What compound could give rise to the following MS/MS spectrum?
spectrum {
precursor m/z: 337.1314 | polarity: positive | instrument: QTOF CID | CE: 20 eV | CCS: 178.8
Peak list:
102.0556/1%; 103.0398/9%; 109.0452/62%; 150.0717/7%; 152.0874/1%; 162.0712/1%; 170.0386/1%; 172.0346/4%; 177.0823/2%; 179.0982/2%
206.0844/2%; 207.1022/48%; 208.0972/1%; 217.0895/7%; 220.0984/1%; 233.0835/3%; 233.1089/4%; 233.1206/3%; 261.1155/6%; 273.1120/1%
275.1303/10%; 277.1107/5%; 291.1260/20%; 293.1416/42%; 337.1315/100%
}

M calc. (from [M+H]+): 337.1314 - 1.0073 = 336.1241 Da
Accurate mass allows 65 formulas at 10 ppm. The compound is C15H17FN4O4 (+2.2 ppm, 9 rings plus double bonds).
Interpretation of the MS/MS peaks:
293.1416 C14H18FN4O2+, loss of carbon dioxide (CO2)
291.1260 C14H16FN4O2+, loss of formic acid (or H2O + CO) (CH2O2)
277.1107 C13H14FN4O2+, loss of C2H4O2
275.1303 C14H16FN4O+, loss of CH2O3
261.1155 C13H14FN4O+, loss of C2H4O3
233.0835 C11H10FN4O+, loss of C4H8O3
217.0895 C11H10FN4+, loss of C4H8O4
109.0452 C7H6F+, loss of C8H12N4O4; fluorobenzyl
103.0398 C4H7O3+, loss of C11H11FN4O
These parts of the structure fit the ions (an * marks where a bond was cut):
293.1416 *C(C)(OC)C(=O)Nc1nnn(Cc2ccccc2F)c1C
291.1260 *C(C)(OC)C(=O)Nc1nnn(Cc2ccccc2F)c1C
261.1155 *C(*)(C)C(=O)Nc1nnn(Cc2ccccc2F)c1C
233.0835 *C(=O)Nc1nnn(Cc2ccccc2F)c1C
Spectrum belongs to 2-({1-[(2-fluorophenyl)methyl]-5-methyl-1H-1,2,3-triazol-4-yl}carbamoyl)-2-methoxy-2-methylacetic acid (C15H17FN4O4); structure given as COC(C)(C(=O)O)C(=O)Nc1nnn(Cc2ccccc2F)c1C.
